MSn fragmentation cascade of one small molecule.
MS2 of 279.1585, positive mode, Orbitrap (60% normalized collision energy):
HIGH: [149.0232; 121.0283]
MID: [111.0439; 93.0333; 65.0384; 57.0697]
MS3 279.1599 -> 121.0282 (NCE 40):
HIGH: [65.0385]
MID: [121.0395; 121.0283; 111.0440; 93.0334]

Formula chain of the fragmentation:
C16H23O4+ -(C9H18O2)-> C7H5O2+
{"adduct": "[M+H]+", "formula": "C16H22O4", "name": "dibutyl phthalate", "smiles": "CCCCOC(=O)c1ccccc1C(=O)OCCCC"}
